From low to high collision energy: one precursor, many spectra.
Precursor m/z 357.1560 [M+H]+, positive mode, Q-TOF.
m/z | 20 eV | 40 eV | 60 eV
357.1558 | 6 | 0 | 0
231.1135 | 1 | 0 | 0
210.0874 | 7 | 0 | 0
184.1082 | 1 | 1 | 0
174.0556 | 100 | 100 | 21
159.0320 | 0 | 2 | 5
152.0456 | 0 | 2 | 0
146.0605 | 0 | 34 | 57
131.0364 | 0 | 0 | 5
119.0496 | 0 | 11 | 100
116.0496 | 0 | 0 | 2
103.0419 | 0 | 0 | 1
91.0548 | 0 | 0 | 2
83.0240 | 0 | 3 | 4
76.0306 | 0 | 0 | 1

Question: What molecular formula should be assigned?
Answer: C18H20N4O4
Question: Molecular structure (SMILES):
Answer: COc1ccc2[nH]c(C(=O)N3CC(C)OC(c4nc(C)no4)C3)cc2c1
Question: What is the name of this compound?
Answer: 5-methoxy-2-[(2R,6R)-2-methyl-6-(3-methyl-1,2,4-oxadiazol-5-yl)morpholine-4-carbonyl]-1H-indole
